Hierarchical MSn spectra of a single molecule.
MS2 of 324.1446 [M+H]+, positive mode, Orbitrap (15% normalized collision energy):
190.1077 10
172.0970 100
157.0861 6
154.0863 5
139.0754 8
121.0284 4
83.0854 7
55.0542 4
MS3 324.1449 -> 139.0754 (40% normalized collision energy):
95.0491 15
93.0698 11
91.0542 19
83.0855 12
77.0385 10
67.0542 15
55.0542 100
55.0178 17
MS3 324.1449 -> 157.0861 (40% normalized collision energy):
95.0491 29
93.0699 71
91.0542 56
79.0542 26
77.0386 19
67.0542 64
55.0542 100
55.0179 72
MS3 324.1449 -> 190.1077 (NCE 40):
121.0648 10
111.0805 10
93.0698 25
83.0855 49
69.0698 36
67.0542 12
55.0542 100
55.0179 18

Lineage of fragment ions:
C16H22NO6+ -(C8H11NO4)-> C8H11O2+
C16H22NO6+ -(C8H9NO3)-> C8H13O3+
C16H22NO6+ -(C8H6O2)-> C8H16NO4+
{"formula": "C16H21NO6", "smiles": "COC(=O)c1ccc(OC(=O)CCCCCCC(=O)NO)cc1", "name": "Remetinostat"}
